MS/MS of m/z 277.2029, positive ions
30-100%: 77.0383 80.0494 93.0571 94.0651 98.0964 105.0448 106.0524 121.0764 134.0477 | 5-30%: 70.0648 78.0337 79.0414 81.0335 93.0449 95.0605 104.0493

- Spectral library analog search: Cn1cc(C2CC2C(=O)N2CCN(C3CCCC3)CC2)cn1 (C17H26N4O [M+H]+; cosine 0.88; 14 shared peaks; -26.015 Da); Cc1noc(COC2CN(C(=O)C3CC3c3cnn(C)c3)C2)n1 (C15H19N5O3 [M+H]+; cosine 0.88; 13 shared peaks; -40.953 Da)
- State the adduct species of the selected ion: [M+H]+
- Provide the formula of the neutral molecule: C15H24N4O
- Structural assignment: CN1CCC(N(C)C(=O)C2CC2c2cnn(C)c2)CC1
- Instrument: Bruker timsTOF Pro 2
- Which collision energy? 60 eV
- CCS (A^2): 172.7
